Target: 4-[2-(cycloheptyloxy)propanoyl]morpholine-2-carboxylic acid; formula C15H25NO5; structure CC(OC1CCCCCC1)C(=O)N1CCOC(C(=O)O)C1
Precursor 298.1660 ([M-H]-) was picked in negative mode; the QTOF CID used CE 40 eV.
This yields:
Major: m/z 130.052, 185.118
Moderate: m/z 111.080, 185.122, 228.162, 298.169
